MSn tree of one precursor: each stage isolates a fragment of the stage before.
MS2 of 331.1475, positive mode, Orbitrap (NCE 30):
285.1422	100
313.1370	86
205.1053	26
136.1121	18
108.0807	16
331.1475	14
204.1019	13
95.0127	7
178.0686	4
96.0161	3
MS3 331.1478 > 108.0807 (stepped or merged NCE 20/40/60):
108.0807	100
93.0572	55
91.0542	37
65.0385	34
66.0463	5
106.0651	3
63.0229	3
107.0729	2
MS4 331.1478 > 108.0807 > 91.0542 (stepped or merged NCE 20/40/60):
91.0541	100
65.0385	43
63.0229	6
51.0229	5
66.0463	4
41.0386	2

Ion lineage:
C18H23N2O2S+ -(C11H13NO2S)-> C7H10N+ -(H3N)-> C7H7+
1. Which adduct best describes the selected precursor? [M+H]+
2. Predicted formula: C18H22N2O2S
3. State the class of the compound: Benzenoids > Benzene and substituted derivatives > Aniline and substituted anilines
4. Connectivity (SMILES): CCCC1CC(C)(c2csc(Nc3ccc(C)cc3)n2)OC1=O
